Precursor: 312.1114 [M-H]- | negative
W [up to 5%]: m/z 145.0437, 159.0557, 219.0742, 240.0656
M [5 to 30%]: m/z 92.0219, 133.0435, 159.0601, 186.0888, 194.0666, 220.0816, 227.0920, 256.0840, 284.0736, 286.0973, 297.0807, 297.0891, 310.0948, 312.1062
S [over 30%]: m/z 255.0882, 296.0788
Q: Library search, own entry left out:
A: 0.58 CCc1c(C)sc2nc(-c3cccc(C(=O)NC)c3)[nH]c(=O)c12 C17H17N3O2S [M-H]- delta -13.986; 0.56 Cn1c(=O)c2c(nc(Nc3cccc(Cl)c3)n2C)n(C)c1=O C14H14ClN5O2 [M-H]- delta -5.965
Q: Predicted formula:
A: C15H15N5O3
Q: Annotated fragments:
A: 297.0891 C14H11N5O3-, 296.0788 C14H10N5O3-, 286.0973 C13H12N5O3-, 256.0840 C12H10N5O2-
Q: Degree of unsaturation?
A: 11
Q: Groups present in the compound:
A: phenol; aniline nitrogen; benzene ring; imidazole; pyrimidine
Q: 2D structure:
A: Cn1c(=O)c2c(nc3n2CCN3c2cccc(O)c2)n(C)c1=O
Q: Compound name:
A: 8-(3-hydroxyphenyl)-1,3-dimethyl-1H,2H,3H,4H,6H,7H,8H-imidazo[1,2-g]purine-2,4-dione
Q: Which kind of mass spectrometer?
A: Bruker timsTOF Pro 2
Q: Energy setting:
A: 40 eV
Q: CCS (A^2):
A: 179.2
